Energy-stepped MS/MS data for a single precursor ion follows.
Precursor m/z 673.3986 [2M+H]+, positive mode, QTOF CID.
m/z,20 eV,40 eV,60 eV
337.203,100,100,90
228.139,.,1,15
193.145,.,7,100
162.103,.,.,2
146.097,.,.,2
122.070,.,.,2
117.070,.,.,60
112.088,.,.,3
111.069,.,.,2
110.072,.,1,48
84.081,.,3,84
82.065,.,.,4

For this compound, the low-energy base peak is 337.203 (C20H25N4O+) and the high-energy base peak is 193.145 (C10H17N4+).
Note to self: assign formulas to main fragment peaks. 337.203 C20H25N4O+, 228.139 C15H18NO+, 193.145 C10H17N4+, 117.070 C9H9+, 110.072 C5H8N3+, 84.081 C5H10N+
Which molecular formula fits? C20H24N4O
Please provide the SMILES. C1CC(N(C)c2cccnn2)CCN1C(=O)C1CCc2ccccc21
